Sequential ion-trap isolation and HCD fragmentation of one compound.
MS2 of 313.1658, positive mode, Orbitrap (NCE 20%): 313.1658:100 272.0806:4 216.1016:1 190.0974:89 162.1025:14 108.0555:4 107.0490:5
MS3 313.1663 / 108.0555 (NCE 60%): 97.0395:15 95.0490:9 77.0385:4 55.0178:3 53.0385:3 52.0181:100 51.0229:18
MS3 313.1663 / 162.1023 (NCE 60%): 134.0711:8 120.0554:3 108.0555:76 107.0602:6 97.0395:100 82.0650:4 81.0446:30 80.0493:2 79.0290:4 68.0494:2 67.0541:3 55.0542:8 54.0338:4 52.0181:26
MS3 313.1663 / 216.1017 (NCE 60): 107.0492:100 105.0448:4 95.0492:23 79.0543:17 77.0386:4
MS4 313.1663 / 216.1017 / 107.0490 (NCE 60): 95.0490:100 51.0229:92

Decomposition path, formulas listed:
C17H21N4O2+, minus C12H15NO2 gives C5H6N3+
C17H21N4O2+, minus C8H9NO2 gives C9H12N3+
C17H21N4O2+, minus C4H7N3 gives C13H14NO2+, minus C6H7NO gives C7H7O+
Ion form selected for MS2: [M+H]+. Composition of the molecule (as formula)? C17H20N4O2. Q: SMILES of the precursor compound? O=C(NCc1cccc(O)c1)C1CCN(c2cnccn2)CC1.
